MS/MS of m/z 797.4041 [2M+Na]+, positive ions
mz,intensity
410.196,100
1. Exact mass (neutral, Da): 387.2071
2. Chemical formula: C20H26FN5O2
3. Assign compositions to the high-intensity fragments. 410.196 C20H26FN5NaO2+
4. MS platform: Bruker timsTOF Pro 2
5. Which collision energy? 60 eV
6. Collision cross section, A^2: 274.8
